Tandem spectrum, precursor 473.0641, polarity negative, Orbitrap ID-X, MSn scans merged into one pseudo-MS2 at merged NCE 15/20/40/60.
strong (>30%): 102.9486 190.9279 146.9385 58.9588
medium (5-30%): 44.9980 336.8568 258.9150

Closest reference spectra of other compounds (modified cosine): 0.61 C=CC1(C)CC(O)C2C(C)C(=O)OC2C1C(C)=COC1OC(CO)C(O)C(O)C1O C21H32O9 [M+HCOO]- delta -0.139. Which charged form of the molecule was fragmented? [M+Cl]-. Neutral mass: 438.0947. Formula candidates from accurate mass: C14H28FO8PS2 (-0.1 ppm), C24H17ClF2N2O2 (+0.1 ppm), C17H19FN6O3S2 (+0.7 ppm), C22H21F3O2S2 (+2.7 ppm), C12H19F4N4O7P (+4.5 ppm); 159 CHNOPSFCl formulas within 5 ppm. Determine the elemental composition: C24H17ClF2N2O2. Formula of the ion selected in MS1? C24H17Cl2F2N2O2-. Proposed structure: Cc1cc(C23c4ccccc4C(=O)N2CCN3C(=O)c2ccc(F)c(F)c2)ccc1Cl. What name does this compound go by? (R)-VU 6008667.
